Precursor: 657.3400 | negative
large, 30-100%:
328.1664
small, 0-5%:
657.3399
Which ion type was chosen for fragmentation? [2M-H]-. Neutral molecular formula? C18H23N3O3. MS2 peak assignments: 328.1664 C18H22N3O3-. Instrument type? Bruker timsTOF Pro 2. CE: 20 eV. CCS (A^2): 267.3.
